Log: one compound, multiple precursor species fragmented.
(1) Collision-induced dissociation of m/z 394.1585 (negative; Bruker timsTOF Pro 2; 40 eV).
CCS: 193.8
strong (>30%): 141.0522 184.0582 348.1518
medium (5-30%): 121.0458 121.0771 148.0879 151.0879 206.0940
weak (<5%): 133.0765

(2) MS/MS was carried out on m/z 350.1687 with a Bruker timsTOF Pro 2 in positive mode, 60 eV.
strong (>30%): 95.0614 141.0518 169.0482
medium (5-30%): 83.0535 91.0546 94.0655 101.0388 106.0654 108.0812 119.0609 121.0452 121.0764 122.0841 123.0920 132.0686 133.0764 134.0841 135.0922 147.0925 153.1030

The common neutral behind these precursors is 349.1603 from 394.1585 as [M+HCOO]-; 349.1614 from 350.1687 as [M+H]+.
Formula:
C18H21F2N3O2
Write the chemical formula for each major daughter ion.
from the [M+H]+ precursor, 141.0518 C8H7F2+, 135.0922 C8H11N2+, 119.0609 C7H7N2+, 101.0388 C8H5+, 94.0655 C6H8N+
Resolved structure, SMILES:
Cn1cc(C2OCCC2CNC(=O)c2ccc(C(C)(F)F)cc2)cn1
